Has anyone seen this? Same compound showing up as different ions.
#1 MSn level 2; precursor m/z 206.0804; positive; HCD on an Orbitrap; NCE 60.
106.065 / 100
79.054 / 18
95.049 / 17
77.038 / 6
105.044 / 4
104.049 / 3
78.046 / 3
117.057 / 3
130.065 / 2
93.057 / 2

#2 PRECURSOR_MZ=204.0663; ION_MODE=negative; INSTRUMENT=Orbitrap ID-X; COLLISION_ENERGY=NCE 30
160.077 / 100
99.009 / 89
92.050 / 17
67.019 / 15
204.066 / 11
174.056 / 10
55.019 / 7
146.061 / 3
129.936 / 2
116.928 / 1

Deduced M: 205.0731 from 206.0804 as [M+H]+, 205.0736 from 204.0663 as [M-H]-.
Identify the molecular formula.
C11H11NO3
Annotate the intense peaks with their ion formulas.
from the [M-H]- precursor, 174.056 C10H8NO2-; 160.077 C10H10NO-; 99.009 C4H3O3-; 92.050 C6H6N-; 67.019 C4H3O-
2D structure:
O=C(O)C1CC(=O)N(c2ccccc2)C1
